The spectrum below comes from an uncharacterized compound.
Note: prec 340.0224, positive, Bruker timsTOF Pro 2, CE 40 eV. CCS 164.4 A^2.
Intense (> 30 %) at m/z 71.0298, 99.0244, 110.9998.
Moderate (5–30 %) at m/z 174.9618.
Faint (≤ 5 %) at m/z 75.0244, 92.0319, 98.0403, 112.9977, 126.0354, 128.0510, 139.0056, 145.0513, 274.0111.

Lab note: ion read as [M+H]+, so M = 340.0224 - 1.0073 = 339.0151 Da.
The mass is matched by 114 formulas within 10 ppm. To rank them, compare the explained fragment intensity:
C12H10Cl2F3N3O -0.5 ppm, 100%
C7H9F4N3O6S +0.9 ppm, 100%
C9H6F4N5O3P +2.0 ppm, 100%
C12H12ClF2NO4S +2.2 ppm, 100%
C15H9Cl2F2N3 +2.8 ppm, 100%
Both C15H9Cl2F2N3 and C12H12ClF2NO4S rationalize the MS/MS pattern to the same extent, and the correct formula is C12H12ClF2NO4S (+2.2 ppm, RDBE 6).
Major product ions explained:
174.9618 C6H4ClO2S+, loss of C6H9F2NO2
110.9998 C6H4Cl+, loss of C6H9F2NO4S
99.0244 C5H4FO+, loss of C7H9ClFNO3S
71.0298 C4H4F+, loss of C8H9ClFNO4S
So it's O=C(O)C1CN(S(=O)(=O)c2cccc(Cl)c2)CCC1(F)F, which fits C12H12ClF2NO4S.
Remember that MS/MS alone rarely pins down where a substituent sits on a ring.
